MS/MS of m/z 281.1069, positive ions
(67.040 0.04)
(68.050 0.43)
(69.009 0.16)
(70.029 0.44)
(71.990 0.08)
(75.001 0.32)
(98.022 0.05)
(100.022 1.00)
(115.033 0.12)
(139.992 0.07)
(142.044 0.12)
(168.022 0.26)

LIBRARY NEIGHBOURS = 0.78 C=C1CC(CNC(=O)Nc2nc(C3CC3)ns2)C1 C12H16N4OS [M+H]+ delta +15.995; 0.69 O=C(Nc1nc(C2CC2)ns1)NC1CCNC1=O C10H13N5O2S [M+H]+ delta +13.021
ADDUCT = [M+H]+
NEUTRAL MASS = 280.0994
CANDIDATE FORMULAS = C10H10F2N8 (-0.1 ppm), C6H15F3N4O5 (+0.6 ppm), C12H16N4O2S (+0.8 ppm), C10H21N2O3PS (-5.1 ppm), C10H15F3N4S (+9.5 ppm); 29 CHNOPSFCl formulas within 10 ppm
FORMULA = C12H16N4O2S
PRECURSOR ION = C12H17N4O2S+
FRAGMENTS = 168.022 C6H6N3OS+; 70.029 C3H4NO+; 68.050 C4H6N+
GROUPS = alcohol, urea, piperidine
SMILES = O=C(Nc1nc(C2CC2)ns1)N1CCC2(O)CC2C1
INSTRUMENT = Bruker timsTOF Pro 2
COLLISION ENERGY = 60 eV
CCS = 166.4
